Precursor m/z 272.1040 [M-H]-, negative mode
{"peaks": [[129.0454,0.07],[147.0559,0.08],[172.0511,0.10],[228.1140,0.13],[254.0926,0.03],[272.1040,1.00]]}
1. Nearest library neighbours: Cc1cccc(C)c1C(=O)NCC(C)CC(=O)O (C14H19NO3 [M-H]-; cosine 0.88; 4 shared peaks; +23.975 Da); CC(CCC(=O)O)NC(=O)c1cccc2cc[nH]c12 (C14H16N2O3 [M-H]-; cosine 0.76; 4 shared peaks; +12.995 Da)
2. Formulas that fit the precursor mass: C14H15N3O3 (-0.2 ppm), C12H17F2N3S (+0.6 ppm), C10H19F3NO2P (+2.7 ppm), C7H21ClN5O2P (-3.2 ppm), C9H15F4N3O2 (+4.5 ppm); 12 CHNOPSFCl formulas within 5 ppm
3. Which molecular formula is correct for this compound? C14H15N3O3
4. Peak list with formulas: 228.1140 C13H14N3O-; 172.0511 C9H6N3O-; 129.0454 C8H5N2-
5. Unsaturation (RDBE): 9
6. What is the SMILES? O=C(O)CCCCNC(=O)c1ccc2nccnc2c1
7. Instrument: Orbitrap ID-X
8. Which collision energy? NCE 20%
